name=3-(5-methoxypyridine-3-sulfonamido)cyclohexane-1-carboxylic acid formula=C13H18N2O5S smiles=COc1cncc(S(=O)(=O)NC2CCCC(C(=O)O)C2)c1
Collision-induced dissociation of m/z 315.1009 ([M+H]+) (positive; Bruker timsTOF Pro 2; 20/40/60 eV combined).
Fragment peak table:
ProductMz: 189.034,315.102,297.091,109.053,108.045,126.056,81.070,142.087
norm. int.: 1.000,0.794,0.488,0.435,0.209,0.105,0.097,0.089
label: C6H9N2O3S+,C13H19N2O5S+,C13H17N2O4S+,C6H7NO+,C6H6NO+,C6H8NO2+,C6H9+,C7H12NO2+
